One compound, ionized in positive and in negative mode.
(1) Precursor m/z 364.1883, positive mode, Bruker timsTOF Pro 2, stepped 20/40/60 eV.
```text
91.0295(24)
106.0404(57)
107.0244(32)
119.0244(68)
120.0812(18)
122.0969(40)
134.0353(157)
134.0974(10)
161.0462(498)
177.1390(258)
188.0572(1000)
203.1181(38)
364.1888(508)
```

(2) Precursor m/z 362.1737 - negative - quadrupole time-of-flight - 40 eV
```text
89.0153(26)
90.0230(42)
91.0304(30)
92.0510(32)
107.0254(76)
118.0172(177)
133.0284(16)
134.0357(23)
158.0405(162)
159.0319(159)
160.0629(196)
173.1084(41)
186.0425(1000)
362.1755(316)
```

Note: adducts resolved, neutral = 363.1810 from 364.1883 as [M+H]+, 363.1810 from 362.1737 as [M-H]-.
Top-ranked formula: C19H21N7O. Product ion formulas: from the [M+H]+ precursor, 188.0572 C8H6N5O+; 177.1390 C11H17N2+; 134.0353 C6H4N3O+; 119.0244 C6H3N2O+; 106.0404 C5H4N3+. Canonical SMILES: C(=O)(Nc1ccc(-n2nccn2)nc1)N1CCC(c2ccc(C)nc2)CC1.
